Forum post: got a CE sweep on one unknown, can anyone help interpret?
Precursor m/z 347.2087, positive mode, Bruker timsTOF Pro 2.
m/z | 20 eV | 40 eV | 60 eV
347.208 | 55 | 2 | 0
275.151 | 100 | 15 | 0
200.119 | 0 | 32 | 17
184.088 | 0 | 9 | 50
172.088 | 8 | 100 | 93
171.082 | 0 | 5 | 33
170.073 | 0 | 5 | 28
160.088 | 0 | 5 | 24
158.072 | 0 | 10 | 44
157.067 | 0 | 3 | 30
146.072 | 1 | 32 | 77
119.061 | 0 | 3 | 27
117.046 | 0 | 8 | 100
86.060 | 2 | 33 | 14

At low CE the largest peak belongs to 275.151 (C14H19N4O2+); by high CE, 117.046 (C7H5N2+) is largest.
{"adduct": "[M+H]+", "fragments": "275.151 C14H19N4O2+, 200.119 C12H14N3+, 184.088 C11H10N3+, 172.088 C10H10N3+, 170.073 C10H8N3+, 160.088 C9H10N3+, 158.072 C9H8N3+, 146.072 C8H8N3+", "formula": "C18H26N4O3", "smiles": "Cc1ccnc(N2CC(COCC(=O)N(C)C)OC(C)(C)C2)c1C#N"}
